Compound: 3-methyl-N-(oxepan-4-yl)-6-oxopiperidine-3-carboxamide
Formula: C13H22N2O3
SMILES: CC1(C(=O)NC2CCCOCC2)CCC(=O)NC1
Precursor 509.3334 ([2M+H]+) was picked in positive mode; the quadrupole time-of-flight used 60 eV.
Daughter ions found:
{"x": [112.0764, 255.1713, 226.1443, 157.0978, 81.0706, 99.0811, 128.0714, 116.1078], "i": [100, 73, 72, 34, 23, 16, 13, 10]}
CCS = 225.4
